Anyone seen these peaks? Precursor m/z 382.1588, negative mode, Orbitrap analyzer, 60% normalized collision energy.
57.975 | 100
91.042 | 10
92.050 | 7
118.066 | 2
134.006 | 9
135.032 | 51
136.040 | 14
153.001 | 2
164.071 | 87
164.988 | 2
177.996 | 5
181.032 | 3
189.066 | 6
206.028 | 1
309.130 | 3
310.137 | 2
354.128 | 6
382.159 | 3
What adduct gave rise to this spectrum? [M-H]-. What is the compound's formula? C21H25N3O2S. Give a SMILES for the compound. CCOC(=O)c1ccc(NC(=S)N2CCN(Cc3ccccc3)CC2)cc1.
